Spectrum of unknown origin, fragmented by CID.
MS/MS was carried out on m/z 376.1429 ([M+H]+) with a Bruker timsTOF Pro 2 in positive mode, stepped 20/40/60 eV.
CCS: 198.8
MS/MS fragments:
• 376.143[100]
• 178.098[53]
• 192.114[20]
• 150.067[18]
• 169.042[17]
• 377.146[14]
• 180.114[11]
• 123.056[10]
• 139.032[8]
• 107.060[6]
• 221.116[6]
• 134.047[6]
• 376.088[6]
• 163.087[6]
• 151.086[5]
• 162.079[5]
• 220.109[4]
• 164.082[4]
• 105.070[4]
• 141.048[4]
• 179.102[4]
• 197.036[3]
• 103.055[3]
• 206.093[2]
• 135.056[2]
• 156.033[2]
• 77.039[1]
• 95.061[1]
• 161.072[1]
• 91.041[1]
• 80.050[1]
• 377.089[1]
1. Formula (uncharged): C19H22ClN3O3
2. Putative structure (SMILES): CCn1cnc2c(c1=O)CCN(C(=O)COc1cc(C)c(Cl)c(C)c1)C2
3. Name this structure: 7-[2-(4-chloro-3,5-dimethylphenoxy)acetyl]-3-ethyl-3H,4H,5H,6H,7H,8H-pyrido[3,4-d]pyrimidin-4-one
